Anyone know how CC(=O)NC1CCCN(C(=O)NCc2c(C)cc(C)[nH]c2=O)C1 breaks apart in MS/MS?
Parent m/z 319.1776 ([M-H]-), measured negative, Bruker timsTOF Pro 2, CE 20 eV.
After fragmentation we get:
peak	peak_mz	Abund (%)	assignment
1	319.179	56	C16H23N4O3-
2	184.110	47	C8H14N3O2-
3	177.067	13	C9H9N2O2-
4	141.103	100	C7H13N2O-
5	134.058	3
6	122.062	4	C7H8NO-
Collision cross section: 187.0
